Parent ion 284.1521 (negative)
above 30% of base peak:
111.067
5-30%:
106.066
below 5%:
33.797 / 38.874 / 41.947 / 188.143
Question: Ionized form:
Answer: [M-H]-
Question: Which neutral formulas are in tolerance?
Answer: C7H21ClFN9 (+0.5 ppm), C15H19N5O (+1.5 ppm), C11H24FNO6 (+2.1 ppm), C9H21F2N5O3 (-6.6 ppm); 15 CHNOPSFCl formulas within 10 ppm
Question: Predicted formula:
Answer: C15H19N5O
Question: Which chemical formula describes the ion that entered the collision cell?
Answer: C15H18N5O-
Question: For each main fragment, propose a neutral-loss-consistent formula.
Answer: 111.067 C4H7N4-
Question: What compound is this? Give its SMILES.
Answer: Cc1n[nH]c(CNC(=O)NCC2CC2c2ccccc2)n1
Question: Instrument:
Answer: Bruker timsTOF Pro 2
Question: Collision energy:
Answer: 40 eV
Question: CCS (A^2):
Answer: 194.0
